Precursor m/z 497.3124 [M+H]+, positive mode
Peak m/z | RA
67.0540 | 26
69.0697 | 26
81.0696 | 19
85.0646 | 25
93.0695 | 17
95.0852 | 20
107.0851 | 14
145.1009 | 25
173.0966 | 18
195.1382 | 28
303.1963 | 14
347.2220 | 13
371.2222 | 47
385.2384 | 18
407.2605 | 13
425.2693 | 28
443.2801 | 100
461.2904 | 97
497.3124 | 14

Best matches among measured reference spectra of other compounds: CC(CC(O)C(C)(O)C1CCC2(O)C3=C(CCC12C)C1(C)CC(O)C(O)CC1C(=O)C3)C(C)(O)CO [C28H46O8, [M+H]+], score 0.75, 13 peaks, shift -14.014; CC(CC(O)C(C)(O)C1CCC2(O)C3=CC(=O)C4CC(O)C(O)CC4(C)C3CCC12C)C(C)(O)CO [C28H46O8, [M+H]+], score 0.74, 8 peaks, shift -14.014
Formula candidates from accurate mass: C23H40F4N4O3 (+3.0 ppm), C27H44O8 (+3.0 ppm), C18H41FN10O3S (-3.3 ppm), C21H37FN10O3 (+3.4 ppm), C20H45ClN8O2S (-4.7 ppm); 55 CHNOPSFCl formulas within 5 ppm
Which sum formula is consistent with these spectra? C27H44O8
Annotate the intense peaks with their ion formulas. 461.2904 C27H41O6+; 443.2801 C27H39O5+; 425.2693 C27H37O4+; 371.2222 C23H31O4+; 195.1382 C12H19O2+
Neutral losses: H4O2 (two waters) to 461.2904
Motif-indicating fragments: 69.0697 = prenyl cation
Rings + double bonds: 6
In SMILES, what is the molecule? CC(O)(CO)CCC(O)C(C)(O)C1CCC2(O)C3=CC(=O)C4CC(O)C(O)CC4(C)C3CCC12C
Reported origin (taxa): Vitex glabrata, Chenopodium quinoa, Vitex pinnata, Vitex canescens
MS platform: Orbitrap ID-X
Collision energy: NCE 15/20/60 merged
